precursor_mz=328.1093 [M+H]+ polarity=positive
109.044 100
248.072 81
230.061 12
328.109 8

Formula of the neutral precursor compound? C17H14FN3O3. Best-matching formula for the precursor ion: C17H15FN3O3+. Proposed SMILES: Cc1cc(NC(=O)c2cccn(Cc3ccccc3F)c2=O)no1. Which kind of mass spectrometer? Orbitrap ID-X. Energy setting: stepped or merged NCE 20/30/60.
